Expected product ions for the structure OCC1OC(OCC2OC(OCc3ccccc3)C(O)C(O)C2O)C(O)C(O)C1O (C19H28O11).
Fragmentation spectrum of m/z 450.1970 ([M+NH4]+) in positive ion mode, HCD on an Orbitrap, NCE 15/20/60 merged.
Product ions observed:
61.0282,"9" <C2H5O2+>
69.0332,"19" <C4H5O+>
81.0332,"7" <C5H5O+>
85.0282,"66" <C4H5O2+>
91.0540,"100" <C7H7+>
97.0283,"31" <C5H5O2+>
115.0390,"9" <C5H7O3+>
127.0389,"19" <C6H7O3+>
145.0496,"61" <C6H9O4+>
161.0446,"15" <C6H9O5+>
163.0603,"35" <C6H11O5+>
217.0864,"16" <C13H13O3+>
235.0968,"14" <C13H15O4+>
253.1073,"31" <C13H17O5+>
271.1181,"9" <C13H19O6+>
325.1135,"29" <C12H21O10+>
